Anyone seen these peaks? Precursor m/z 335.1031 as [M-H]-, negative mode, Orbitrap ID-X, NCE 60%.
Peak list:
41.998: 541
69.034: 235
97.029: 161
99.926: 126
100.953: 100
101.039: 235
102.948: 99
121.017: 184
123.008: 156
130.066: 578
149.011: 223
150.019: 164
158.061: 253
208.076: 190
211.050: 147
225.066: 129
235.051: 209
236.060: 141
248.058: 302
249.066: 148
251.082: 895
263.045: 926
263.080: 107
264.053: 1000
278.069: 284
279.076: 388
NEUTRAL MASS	336.1110
FRAGMENTS	279.076 C16H11N2O3-; 278.069 C16H10N2O3-; 264.053 C15H8N2O3-; 263.045 C15H7N2O3-; 251.082 C15H11N2O2-; 248.058 C15H8N2O2-; 130.066 C9H8N-; 41.998 CNO-
FORMULA	C19H16N2O4
RDBE	13
NAME	CeMMEC1
SMILES	Cn1cc(C(=O)Nc2ccc3c(c2)OCCO3)c2ccccc2c1=O
